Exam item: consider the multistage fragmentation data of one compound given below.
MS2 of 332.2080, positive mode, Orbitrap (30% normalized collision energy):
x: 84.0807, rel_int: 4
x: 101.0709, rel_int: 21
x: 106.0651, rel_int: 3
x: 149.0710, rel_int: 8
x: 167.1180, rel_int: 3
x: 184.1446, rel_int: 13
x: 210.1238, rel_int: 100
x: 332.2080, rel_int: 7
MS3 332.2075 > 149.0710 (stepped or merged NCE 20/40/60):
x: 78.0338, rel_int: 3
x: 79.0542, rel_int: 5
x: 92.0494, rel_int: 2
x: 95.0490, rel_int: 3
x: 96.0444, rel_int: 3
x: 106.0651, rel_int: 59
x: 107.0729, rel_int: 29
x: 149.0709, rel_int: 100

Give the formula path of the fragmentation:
C17H26N5O2+ -(C9H17N3O)-> C8H9N2O+
ADDUCT: [M+H]+
FORMULA: C17H25N5O2
SMILES: Cc1ncccc1CNC(=O)N1CCC(N2CCCNC2=O)CC1
